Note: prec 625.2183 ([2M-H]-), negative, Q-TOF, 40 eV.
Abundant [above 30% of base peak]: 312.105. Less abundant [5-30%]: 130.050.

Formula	C15H17F2NO4
Fragments	312.105 C15H16F2NO4-, 130.050 C5H8NO3-
Smiles	c1cc(F)c(F)cc1CCCC(=O)N1CCOC(C(=O)O)C1
Name	4-[4-(3,4-difluorophenyl)butanoyl]morpholine-2-carboxylic acid
